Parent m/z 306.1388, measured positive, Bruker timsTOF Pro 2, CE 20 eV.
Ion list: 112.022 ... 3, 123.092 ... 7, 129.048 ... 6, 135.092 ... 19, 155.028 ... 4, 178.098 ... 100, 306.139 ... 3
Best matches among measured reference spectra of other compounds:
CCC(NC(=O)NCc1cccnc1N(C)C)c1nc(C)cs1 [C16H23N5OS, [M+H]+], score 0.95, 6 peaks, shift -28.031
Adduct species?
[M+H]+
Molecular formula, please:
C14H19N5OS
Assign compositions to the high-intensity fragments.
178.098 C9H12N3O+; 135.092 C8H11N2+; 123.092 C7H11N2+
Proposed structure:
Cc1cnc(CNC(=O)NCc2cccnc2N(C)C)s1
